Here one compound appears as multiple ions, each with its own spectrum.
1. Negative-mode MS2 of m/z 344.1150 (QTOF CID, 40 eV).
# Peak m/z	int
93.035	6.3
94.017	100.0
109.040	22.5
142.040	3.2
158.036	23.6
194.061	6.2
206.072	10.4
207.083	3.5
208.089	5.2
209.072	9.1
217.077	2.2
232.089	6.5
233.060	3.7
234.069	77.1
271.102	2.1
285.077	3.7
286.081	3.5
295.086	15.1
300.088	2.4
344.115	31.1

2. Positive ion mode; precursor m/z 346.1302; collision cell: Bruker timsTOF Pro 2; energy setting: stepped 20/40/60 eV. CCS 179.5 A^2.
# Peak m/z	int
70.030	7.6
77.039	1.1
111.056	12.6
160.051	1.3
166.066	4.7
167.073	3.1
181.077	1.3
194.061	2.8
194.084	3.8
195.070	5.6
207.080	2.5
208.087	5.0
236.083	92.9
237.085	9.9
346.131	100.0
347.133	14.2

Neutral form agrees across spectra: 345.1223 from 344.1150 as [M-H]-; 345.1229 from 346.1302 as [M+H]+.
{"formula": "C19H15N5O2", "fragments": "from the [M-H]- precursor, 295.086 C18H9N5-, 234.069 C14H8N3O-, 206.072 C13H8N3-, 158.036 C8H4N3O-, 109.040 C5H5N2O-", "smiles": "COc1cc(C(=O)Nc2nc3ccccc3n2-c2ccccc2)ncn1"}
